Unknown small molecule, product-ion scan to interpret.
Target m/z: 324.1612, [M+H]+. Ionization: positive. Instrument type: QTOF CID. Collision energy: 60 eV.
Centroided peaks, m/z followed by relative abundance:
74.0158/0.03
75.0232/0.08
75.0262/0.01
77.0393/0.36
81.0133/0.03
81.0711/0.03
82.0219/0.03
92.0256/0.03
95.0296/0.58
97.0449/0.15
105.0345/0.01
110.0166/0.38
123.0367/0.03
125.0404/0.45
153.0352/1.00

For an [M+H]+ ion, the uncharged species has mass 324.1612 - 1.0073 = 323.1539 Da.
Accurate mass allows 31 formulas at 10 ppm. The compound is C17H22FNO4 (+2.0 ppm, 7 rings plus double bonds).
Assigned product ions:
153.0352 C8H6FO2+, loss of C9H17NO2
125.0404 C7H6FO+, loss of C10H17NO3
110.0166 C6H3FO+, loss of C11H20NO3
97.0449 C6H6F+, loss of C11H17NO4
95.0296 C6H4F+, loss of C11H19NO4
82.0219 C5H3F+, loss of C12H20NO4
81.0133 C5H2F+, loss of C12H21NO4
75.0232 C6H3+, loss of C11H20FNO4
The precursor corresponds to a C17H22FNO4 species with structure CCOC(=O)C1(NC(=O)c2ccc(OC)c(F)c2)CCCCC1.
